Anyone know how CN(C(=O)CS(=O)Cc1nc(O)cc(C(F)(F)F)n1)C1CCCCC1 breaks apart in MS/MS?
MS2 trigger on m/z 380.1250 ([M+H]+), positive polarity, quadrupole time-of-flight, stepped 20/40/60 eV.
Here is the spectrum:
mz=74.060 int=10 (C3H8NO+)
mz=83.086 int=15 (C6H11+)
mz=102.002 int=13
mz=112.113 int=7 (C7H14N+)
mz=120.012 int=50 (C3H6NO2S+)
mz=138.017 int=8
mz=140.108 int=7 (C8H14NO+)
mz=165.028 int=6 (C5H4F3N2O+)
mz=179.043 int=8 (C6H6F3N2O+)
mz=202.090 int=100
mz=204.086 int=6
mz=206.054 int=35
mz=221.000 int=11 (C7H4F3N2OS+)
mz=224.994 int=22 (C6H4F3N2O2S+)
mz=280.037 int=24 (C9H9F3N3O2S+)
mz=362.115 int=28 (C15H19F3N3O2S+)
Ion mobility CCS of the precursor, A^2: 179.6
